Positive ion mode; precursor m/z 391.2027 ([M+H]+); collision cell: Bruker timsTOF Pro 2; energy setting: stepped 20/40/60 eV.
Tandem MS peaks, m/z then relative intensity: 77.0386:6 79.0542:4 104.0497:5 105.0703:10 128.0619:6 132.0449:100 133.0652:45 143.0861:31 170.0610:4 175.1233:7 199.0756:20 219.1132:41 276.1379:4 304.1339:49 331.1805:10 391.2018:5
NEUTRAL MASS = 390.1943
PRECURSOR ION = C24H27N2O3+
FRAGMENTS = 304.1339 C20H18NO2+, 219.1132 C12H15N2O2+, 143.0861 C11H11+, 133.0652 C9H9O+, 132.0449 C8H6NO+
DIAGNOSTIC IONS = 77.0386 = phenyl
FORMULA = C24H26N2O3
RDBE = 13
GROUPS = amide; benzene ring; furan
SMILES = O=C(C)N(CC)Cc1ccccc1NC(=O)c1ccc(-c2ccc(CC)cc2)o1
NAME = N-{2-[(N-ethylacetamido)methyl]phenyl}-5-(4-ethylphenyl)furan-2-carboxamide
